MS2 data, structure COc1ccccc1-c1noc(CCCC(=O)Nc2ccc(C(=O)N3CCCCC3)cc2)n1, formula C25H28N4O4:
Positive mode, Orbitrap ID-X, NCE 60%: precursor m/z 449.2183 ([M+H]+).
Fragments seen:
273.1600 37 C16H21N2O2+
231.1127 9 C13H15N2O2+
217.0972 8 C12H13N2O2+
216.0654 100 C12H10NO3+
205.1335 18 C12H17N2O+
203.0813 36 C11H11N2O2+
188.0706 9 C11H10NO2+
175.1227 9 C11H15N2+
149.0706 19 C8H9N2O+
121.0280 67
120.0440 99 C7H6NO+
112.0753 21 C6H10NO+
110.0596 8 C6H8NO+
84.0804 10 C5H10N+
69.0695 41 C5H9+
55.0176 12 C3H3O+
